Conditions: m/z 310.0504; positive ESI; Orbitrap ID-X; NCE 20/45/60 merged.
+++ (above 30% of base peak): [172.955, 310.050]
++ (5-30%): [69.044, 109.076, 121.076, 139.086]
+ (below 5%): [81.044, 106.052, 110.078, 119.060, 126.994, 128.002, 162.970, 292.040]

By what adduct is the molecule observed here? [M+H]+. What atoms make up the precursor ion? C14H14Cl2N3O+. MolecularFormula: C14H13Cl2N3O. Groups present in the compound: amide, benzene ring, imidazole, aryl chloride. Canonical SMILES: O=C(c1ccc(Cl)cc1Cl)N1CC(Cn2ccnc2)C1.
